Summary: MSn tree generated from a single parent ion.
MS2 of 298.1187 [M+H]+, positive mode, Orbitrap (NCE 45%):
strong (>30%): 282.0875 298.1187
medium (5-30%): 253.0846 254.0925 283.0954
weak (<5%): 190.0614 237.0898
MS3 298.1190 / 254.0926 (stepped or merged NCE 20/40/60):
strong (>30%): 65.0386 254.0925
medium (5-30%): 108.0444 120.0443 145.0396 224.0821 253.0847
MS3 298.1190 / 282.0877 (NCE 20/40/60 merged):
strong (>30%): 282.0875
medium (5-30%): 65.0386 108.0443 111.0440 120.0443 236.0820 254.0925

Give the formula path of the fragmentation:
C16H16N3O3+, minus C2H4O gives C14H12N3O2+
C16H16N3O3+, minus CH4 gives C15H12N3O3+
1. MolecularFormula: C16H15N3O3
2. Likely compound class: Diazanaphthalenes / Benzodiazines
3. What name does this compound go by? JANEX-1
4. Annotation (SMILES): c1c(OC)c(OC)cc2c(Nc3ccc(O)cc3)ncnc12
